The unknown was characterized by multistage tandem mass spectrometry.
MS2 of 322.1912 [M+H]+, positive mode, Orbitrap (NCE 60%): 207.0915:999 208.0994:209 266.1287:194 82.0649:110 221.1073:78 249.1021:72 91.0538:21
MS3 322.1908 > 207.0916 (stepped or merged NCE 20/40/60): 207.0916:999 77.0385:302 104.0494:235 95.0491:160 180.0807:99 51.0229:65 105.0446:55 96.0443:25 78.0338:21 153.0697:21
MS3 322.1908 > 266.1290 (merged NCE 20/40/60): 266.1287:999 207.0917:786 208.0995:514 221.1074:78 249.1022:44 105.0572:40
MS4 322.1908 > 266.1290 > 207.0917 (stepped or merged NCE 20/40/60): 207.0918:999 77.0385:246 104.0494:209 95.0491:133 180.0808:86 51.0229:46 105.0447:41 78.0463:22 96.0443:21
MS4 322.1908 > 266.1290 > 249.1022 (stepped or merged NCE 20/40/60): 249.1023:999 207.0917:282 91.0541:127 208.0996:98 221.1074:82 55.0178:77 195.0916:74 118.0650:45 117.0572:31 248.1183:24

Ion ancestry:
C20H24N3O+ -(C6H13NO)-> C14H11N2+
C20H24N3O+ -(C4H8)-> C16H16N3O+ -(C2H5NO)-> C14H11N2+
C20H24N3O+ -(C4H8)-> C16H16N3O+ -(H3N)-> C16H13N2O+
formula	C20H23N3O
smiles	CC(C)(C)NC(=O)CCc1ccc2nc(-c3ccccc3)[nH]c2c1
